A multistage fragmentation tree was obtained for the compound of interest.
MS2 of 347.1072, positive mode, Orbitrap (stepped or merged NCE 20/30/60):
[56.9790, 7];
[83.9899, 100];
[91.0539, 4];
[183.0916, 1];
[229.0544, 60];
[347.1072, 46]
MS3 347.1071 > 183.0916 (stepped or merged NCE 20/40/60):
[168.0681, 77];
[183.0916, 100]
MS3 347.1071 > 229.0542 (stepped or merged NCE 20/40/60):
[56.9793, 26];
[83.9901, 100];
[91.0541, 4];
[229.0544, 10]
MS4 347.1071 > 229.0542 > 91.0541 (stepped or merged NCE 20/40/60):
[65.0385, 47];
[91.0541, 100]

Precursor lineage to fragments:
C18H15N6S+ -(C7H6N2)-> C11H9N4S+ -(C4H2N4S)-> C7H7+
Adduct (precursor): [M+H]+. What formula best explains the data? C18H14N6S. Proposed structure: c1(Cc2nn3c(Cn4cnc5ccccc54)nnc3s2)ccccc1.
